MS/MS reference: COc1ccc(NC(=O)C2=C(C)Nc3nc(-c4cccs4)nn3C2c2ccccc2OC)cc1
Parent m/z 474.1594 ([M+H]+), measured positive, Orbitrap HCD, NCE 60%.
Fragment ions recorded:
193.018 <100>  191.038 <57>  185.059 <35>
351.091 <13>  148.075 <12>  125.016 <11>
159.080 <7>  323.096 <6>  161.059 <6>
150.012 <5>  157.065 <4>  167.038 <4>
134.060 <4>  179.038 <4>  242.118 <4>
209.049 <3>
